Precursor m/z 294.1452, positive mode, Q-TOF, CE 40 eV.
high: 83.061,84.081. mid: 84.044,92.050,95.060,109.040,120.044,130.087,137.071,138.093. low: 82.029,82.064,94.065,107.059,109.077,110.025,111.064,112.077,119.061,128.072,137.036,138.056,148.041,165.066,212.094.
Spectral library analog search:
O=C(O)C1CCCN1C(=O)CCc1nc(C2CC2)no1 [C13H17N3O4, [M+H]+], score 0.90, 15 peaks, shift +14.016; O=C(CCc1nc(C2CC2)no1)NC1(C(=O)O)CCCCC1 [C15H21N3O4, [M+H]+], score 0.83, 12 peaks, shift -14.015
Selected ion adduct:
[M+H]+
Possible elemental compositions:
C14H19N3O4 (+1.3 ppm), C12H24NO5P (-4.4 ppm), C12H24FN3S2 (-5.6 ppm); 20 CHNOPSFCl formulas within 10 ppm
What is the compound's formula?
C14H19N3O4
What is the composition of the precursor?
C14H20N3O4+
Which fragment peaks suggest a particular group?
84.081 = tetrahydropyridinium (piperidine type)
Functional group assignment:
carboxylic acid, amide, piperidine
Compound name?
1-[3-(3-cyclopropyl-1,2,4-oxadiazol-5-yl)propanoyl]piperidine-2-carboxylic acid
Please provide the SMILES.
O=C(O)C1CCCCN1C(=O)CCc1nc(C2CC2)no1
